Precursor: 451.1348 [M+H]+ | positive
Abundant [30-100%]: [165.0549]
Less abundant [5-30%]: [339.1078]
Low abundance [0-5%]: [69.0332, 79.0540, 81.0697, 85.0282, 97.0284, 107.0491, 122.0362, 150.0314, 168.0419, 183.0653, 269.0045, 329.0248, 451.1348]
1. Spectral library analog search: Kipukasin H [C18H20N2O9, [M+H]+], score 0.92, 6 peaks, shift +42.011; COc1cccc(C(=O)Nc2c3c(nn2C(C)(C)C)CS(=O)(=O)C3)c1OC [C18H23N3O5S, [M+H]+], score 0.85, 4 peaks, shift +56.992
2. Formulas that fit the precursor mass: C20H22N2O10 (+0.2 ppm), C13H23Cl2F3N8O2 (+0.5 ppm), C11H24F2N8O5S2 (-0.9 ppm), C13H19FN8O9 (+3.6 ppm), C15H24Cl2N8O4 (-5.0 ppm); 150 CHNOPSFCl formulas within 5 ppm
3. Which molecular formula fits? C20H22N2O10
4. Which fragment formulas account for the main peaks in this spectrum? 339.1078 C16H19O8+; 165.0549 C9H9O3+; 122.0362 C7H6O2+; 85.0282 C4H5O2+
5. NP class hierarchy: Carbohydrates; Nucleosides; Pyrimidine nucleos(t)ides
6. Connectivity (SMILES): COc1cc(O)cc(C)c1C(=O)OC1C(CO)OC(n2ccc(=O)[nH]c2=O)C1OC(C)=O
7. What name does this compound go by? kipukasin B
8. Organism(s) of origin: Aspergillus versicolor
9. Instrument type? Orbitrap ID-X
10. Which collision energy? NCE 20/30/60 merged
